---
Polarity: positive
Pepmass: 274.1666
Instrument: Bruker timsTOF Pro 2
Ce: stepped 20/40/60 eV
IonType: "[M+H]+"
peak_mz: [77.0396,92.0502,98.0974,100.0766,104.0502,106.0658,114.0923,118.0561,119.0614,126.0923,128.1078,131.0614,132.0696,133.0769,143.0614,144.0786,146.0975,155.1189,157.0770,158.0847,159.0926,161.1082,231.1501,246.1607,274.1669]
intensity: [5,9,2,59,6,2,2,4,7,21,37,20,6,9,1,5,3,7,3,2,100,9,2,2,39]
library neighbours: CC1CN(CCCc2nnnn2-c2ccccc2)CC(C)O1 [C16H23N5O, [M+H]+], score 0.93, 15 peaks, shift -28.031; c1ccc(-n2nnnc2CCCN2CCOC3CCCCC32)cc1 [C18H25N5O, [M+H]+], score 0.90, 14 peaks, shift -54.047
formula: C14H19N5O
fragments: 128.1078 C7H14NO+; 126.0923 C7H12NO+; 100.0766 C5H10NO+
diagnostic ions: 100.0766 = methylene-morpholinium, 77.0396 = phenyl
smiles: c1ccc(-n2nnnc2CCCN2CCOCC2)cc1
name: 4-[3-(1-phenyl-1H-1,2,3,4-tetrazol-5-yl)propyl]morpholine
